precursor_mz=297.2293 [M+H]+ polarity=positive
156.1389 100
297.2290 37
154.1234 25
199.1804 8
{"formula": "C15H28N4O2", "fragments": "199.1804 C11H23N2O+; 156.1389 C9H18NO+; 154.1234 C9H16NO+", "rdbe": "4", "smiles": "CC(O)CN1CCC(CN(C)Cc2nnc(CC)o2)CC1", "instrument": "Bruker timsTOF Pro 2", "collision_energy": "20 eV", "ccs": "167.0"}
